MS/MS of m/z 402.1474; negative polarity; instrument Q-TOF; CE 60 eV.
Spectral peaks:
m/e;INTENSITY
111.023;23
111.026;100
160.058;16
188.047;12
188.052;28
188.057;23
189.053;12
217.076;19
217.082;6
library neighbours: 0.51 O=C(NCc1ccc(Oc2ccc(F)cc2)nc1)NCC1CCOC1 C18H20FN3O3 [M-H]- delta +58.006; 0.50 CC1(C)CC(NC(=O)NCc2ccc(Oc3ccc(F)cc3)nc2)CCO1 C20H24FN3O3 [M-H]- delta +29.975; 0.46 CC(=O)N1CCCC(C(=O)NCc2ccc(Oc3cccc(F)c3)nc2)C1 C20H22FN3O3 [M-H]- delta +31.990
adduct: [M+HCOO]-
neutral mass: 357.1489
formula: C19H20FN3O3
rdbe: 11
smiles: CC(=O)N1CCCC1C(=O)NCc1ccnc(Oc2ccc(F)cc2)c1
